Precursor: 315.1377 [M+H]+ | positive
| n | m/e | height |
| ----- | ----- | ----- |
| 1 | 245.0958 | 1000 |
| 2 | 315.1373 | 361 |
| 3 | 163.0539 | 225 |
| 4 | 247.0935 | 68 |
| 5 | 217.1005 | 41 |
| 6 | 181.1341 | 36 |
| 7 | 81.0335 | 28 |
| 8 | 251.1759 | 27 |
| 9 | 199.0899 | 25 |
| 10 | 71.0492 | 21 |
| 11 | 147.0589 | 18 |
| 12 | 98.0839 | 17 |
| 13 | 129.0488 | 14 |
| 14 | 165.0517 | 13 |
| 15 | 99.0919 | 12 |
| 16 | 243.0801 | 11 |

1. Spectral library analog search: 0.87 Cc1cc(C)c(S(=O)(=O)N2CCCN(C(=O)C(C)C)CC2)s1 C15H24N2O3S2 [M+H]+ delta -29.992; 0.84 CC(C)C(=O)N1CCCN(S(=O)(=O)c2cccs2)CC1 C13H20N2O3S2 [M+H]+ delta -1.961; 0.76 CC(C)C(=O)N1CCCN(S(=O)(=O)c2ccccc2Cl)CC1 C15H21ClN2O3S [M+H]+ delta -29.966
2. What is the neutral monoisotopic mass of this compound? 314.1300
3. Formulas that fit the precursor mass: C14H22N2O4S (+1.3 ppm), C11H21ClF2N4O2 (-5.4 ppm), C20H17F3 (+7.0 ppm); 48 CHNOPSFCl formulas within 10 ppm
4. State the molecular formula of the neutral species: C14H22N2O4S
5. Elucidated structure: Cc1ccc(S(=O)(=O)N2CCCN(C(=O)C(C)C)CC2)o1
6. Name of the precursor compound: 2-methyl-1-{4-[(5-methylfuran-2-yl)sulfonyl]-1,4-diazepan-1-yl}propan-1-one
7. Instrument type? Bruker timsTOF Pro 2
8. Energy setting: 20 eV
9. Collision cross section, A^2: 167.8
